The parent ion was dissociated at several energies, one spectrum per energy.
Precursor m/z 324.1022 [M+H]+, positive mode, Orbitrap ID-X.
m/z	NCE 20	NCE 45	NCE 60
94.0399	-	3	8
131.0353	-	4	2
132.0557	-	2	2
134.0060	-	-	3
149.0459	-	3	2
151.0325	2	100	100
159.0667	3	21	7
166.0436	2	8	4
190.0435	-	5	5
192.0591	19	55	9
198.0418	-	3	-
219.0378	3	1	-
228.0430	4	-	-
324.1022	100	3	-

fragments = 192.0591 C9H10N3S+; 159.0667 C8H7N4+
formula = C15H13N7S
smiles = CN(c1ncnc2ccsc12)C1CN(c2nccnc2C#N)C1
